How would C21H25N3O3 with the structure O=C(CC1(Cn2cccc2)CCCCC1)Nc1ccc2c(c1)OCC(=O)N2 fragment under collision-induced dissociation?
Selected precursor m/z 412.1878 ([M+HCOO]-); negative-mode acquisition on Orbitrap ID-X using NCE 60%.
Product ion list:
intense [30-100%]:
66.0342 [C4H4N-] 135.0553 [C7H7N2O-] 121.0397 [C6H5N2O-]
moderate [5-30%]:
148.0266 271.1432 [C16H19N2O2-] 163.0500 [C8H7N2O2-] 324.1696 [C19H22N3O2-] 338.1854 [C20H24N3O2-] 133.0396 [C7H5N2O-] 366.1798 [C21H24N3O3-]
faint [0-5%]:
299.1381 [C17H19N2O3-] 162.0422
